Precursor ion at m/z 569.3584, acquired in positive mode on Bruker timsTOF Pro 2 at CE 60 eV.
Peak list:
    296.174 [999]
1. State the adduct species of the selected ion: [2M+Na]+
2. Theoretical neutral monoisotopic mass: 273.1841
3. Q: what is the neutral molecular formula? C16H23N3O
4. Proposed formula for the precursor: C32H46N6NaO2+
5. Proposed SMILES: Cc1cccnc1CCNC(=O)C12CCCN1CCC2
